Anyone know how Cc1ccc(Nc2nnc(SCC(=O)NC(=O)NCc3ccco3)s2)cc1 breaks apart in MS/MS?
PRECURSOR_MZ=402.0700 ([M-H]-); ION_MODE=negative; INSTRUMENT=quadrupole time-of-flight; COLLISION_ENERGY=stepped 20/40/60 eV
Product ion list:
>30%:
130.008,131.062,221.009,262.012,279.038
5-30%:
90.002,205.056,212.026,245.050
<5%:
88.994,89.948,113.989,130.054,163.032,213.034,402.071
